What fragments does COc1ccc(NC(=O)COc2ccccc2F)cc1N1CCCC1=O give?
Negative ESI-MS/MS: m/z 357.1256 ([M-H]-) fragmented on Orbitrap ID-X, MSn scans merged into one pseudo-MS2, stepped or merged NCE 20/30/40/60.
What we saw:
41.003|5% C2HO-
65.003|12% C4HO-
91.019|15% C6H3O-
111.025|89% C6H4FO-
223.051|5%
224.059|29%
225.067|7%
275.082|17% C17H11N2O2-
284.096|23% C16H13FN2O2-
293.093|100% C17H13N2O3-
294.101|18% C17H14N2O3-
309.124|18% C18H17N2O3-
